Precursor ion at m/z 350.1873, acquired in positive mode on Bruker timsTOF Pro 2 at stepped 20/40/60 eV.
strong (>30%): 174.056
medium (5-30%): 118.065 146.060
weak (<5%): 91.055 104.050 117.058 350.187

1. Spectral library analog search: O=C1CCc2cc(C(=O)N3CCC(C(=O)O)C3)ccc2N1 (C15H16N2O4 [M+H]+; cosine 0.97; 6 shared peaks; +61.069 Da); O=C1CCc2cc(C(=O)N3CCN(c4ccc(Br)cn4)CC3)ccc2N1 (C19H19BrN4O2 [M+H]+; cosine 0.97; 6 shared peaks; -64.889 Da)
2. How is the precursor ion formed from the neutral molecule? [M+H]+
3. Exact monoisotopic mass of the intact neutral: 349.1790
4. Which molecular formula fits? C21H23N3O2
5. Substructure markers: 91.055 = benzyl/tropylium
6. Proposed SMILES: Cc1cccc(N2CCN(C(=O)c3ccc4c(c3)CCC(=O)N4)CC2)c1
